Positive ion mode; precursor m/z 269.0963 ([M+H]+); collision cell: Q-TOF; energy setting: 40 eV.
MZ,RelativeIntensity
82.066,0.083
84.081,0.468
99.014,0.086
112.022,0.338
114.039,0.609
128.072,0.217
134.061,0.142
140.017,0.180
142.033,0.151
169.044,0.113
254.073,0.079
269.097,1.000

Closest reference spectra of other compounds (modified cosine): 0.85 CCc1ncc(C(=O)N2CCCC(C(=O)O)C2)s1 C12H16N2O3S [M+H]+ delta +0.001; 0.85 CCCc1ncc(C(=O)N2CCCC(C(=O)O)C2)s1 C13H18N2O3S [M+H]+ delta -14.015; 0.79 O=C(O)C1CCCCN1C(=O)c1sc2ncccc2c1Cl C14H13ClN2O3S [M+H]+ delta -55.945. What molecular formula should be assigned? C12H16N2O3S. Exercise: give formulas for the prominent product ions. 114.039 C5H8NS+, 112.022 C5H6NS+, 84.081 C5H10N+. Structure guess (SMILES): CCc1ncc(C(=O)N2CCC(C)(C(=O)O)C2)s1. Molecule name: 1-(2-ethyl-1,3-thiazole-5-carbonyl)-3-methylpyrrolidine-3-carboxylic acid.
